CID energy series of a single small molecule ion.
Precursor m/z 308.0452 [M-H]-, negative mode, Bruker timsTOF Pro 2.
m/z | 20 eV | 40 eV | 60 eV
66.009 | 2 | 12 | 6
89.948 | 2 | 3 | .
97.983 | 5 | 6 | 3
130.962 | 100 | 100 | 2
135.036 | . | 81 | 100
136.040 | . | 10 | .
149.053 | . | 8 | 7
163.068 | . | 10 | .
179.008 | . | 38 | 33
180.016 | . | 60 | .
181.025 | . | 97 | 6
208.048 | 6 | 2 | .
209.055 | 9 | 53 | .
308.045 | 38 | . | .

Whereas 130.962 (C2HN3S2-) is the most intense fragment under gentle conditions, 135.036 (C7H4FN2-) prevails under harsh ones.
Peak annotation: 209.055 C10H10FN2S-; 181.025 C8H6FN2S-; 180.016 C8H5FN2S-; 179.008 C8H4FN2S-; 163.068 C9H8FN2-; 135.036 C7H4FN2-; 130.962 C2HN3S2-. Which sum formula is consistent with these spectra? C12H12FN5S2. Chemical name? 5-{[(1-ethyl-5-fluoro-1H-1,3-benzodiazol-2-yl)methyl]sulfanyl}-1,3,4-thiadiazol-2-amine. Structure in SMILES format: CCn1c(CSc2nnc(N)s2)nc2cc(F)ccc21.
